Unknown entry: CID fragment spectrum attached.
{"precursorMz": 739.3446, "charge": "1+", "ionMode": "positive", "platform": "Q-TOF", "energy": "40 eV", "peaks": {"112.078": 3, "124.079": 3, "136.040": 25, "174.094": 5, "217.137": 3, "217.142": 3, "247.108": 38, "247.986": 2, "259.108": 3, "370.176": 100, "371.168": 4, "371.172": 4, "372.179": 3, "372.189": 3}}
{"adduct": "[2M+H]+", "formula": "C20H23N3O4", "smiles": "COc1ccc(C(=O)N2CCC(C(=O)Nc3ccccc3OC)CC2)cn1"}
